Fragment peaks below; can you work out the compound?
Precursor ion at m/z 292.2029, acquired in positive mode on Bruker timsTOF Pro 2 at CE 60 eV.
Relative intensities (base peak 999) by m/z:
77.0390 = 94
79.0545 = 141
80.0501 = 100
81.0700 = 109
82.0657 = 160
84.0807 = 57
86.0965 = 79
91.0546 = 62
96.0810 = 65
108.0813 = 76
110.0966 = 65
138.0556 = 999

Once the [M+H]+ adduct is accounted for, M = 292.2029 - 1.0073 = 291.1956 Da.
10 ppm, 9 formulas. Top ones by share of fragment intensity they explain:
C9H25N9S +0.9 ppm, 92%
C16H25N3O2 +3.3 ppm, 100%
C11H26ClN7 +6.2 ppm, 76%
C11H23F2N7 -9.2 ppm, 42%
The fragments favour C16H25N3O2 (+3.3 ppm; RDBE 6).
Interpretation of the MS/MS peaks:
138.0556 C7H8NO2+, loss of C9H18N2
110.0966 C7H12N+, loss of C9H14N2O2
108.0813 C7H10N+, loss of C9H16N2O2
86.0965 C5H12N+, loss of C11H14N2O2
82.0657 C5H8N+, loss of C11H18N2O2
81.0700 C6H9+, loss of C10H17N3O2
80.0501 C5H6N+, loss of C11H20N2O2
79.0545 C6H7+, loss of C10H19N3O2
77.0390 C6H5+, loss of C10H21N3O2
Final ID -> n1oc(C(C)C)cc1C(=O)N1C2CCC1CN(CC)CC2 | C16H25N3O2
